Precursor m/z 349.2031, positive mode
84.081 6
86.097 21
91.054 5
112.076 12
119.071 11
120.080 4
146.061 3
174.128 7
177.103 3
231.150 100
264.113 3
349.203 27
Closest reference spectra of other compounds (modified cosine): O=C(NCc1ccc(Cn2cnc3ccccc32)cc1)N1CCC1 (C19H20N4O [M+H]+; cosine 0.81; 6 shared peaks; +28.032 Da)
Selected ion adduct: [M+H]+
Give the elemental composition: C21H24N4O
SMILES: CN(C(=O)NCc1ccc(Cn2cnc3ccccc32)cc1)C1CCC1
Instrument: Bruker timsTOF Pro 2
Energy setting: 20/40/60 eV combined
Collision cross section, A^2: 190.4
